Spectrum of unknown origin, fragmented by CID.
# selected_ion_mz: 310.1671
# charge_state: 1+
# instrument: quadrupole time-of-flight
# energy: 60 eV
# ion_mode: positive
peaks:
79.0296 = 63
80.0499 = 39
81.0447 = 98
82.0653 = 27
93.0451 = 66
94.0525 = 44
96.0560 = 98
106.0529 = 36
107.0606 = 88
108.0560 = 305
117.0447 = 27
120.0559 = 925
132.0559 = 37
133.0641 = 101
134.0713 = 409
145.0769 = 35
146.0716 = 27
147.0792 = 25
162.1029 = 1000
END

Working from [M+H]+: M = 310.1671 - 1.0073 = 309.1598 Da.
Got 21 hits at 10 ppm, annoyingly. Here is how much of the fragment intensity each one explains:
C14H20FN5O2 -0.9 ppm, 100%
C15H24N3O2P -2.6 ppm, 100%
C17H19N5O +2.8 ppm, 100%
Coverage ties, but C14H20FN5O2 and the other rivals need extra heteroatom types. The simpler C17H19N5O is right (+2.8 ppm; RDBE 11).
The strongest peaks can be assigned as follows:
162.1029 C9H12N3+, loss of C8H8N2O
134.0713 C7H8N3+, loss of C10H12N2O
120.0559 C6H6N3+, loss of C11H14N2O
108.0560 C5H6N3+, loss of C12H14N2O
107.0606 C6H7N2+, loss of C11H13N3O
96.0560 C4H6N3+, loss of C13H14N2O
81.0447 C4H5N2+, loss of C13H15N3O
Annotation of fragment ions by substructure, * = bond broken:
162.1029 *CC1CCCN1c1cccnn1
134.0713 *CCCN(*)c1cccnn1
120.0559 *CCN(*)c1cccnn1
108.0560 *CN(*)c1cccnn1
Taken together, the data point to CN(CC1CCCN1c1cccnn1)c1nc2ccccc2o1 (C17H19N5O).
